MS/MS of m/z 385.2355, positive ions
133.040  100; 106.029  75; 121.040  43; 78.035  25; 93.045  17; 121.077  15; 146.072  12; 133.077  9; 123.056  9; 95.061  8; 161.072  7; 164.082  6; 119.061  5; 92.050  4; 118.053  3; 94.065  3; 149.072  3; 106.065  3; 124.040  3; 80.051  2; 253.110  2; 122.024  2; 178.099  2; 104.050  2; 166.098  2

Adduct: [M+H]+
Candidate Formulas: C20H28N6O2 (+2.2 ppm), C22H34F2OS (-4.2 ppm), C17H32N6O2S (-6.6 ppm); 51 CHNOPSFCl formulas within 10 ppm
Formula: C20H28N6O2
Precursor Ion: C20H29N6O2+
Groups: amide, lactam, pyridine, pyrazole
Smiles: CNC(=O)c1cccnc1NCC1CC(=O)N(C(C)(C)C)C1c1cnn(C)c1
Instrument: Bruker timsTOF Pro 2
Collision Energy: 60 eV
Ccs: 196.6
